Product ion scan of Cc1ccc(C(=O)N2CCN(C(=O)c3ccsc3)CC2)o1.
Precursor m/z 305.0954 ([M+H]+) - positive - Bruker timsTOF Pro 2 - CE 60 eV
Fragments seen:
[110.990, 100] = C5H3OS+
[109.029, 27] = C6H5O2+
[82.996, 31] = C4H3S+
CCS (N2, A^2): 172.1
